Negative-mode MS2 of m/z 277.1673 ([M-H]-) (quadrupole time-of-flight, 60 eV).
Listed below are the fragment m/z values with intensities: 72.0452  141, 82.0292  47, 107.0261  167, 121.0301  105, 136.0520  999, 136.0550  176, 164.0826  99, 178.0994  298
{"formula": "C14H22N4O2", "smiles": "CCC(=O)N1CCC(C(=O)Nc2cn(C)nc2CC)C1", "name": "N-(3-ethyl-1-methyl-1H-pyrazol-4-yl)-1-propanoylpyrrolidine-3-carboxamide"}
